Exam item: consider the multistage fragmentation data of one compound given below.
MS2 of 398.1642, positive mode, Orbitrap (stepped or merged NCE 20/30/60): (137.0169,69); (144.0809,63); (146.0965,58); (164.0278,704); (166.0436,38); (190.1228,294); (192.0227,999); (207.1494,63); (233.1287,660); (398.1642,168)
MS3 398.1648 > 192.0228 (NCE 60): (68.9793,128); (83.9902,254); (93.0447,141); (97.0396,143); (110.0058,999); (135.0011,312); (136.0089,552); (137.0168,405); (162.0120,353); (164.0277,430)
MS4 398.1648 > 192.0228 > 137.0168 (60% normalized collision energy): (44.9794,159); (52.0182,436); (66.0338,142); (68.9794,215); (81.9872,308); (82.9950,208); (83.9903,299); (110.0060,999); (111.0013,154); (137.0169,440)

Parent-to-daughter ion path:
C20H24N5O2S+ -(C12H18N2O)-> C8H6N3OS+ -(C2HNO)-> C6H5N2S+
Which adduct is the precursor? [M+H]+
Which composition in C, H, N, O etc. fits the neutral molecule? C20H23N5O2S
Proposed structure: s1c(C(=O)NCCc2ccccc2N2CCOCC2)c(NC)c2nccnc12
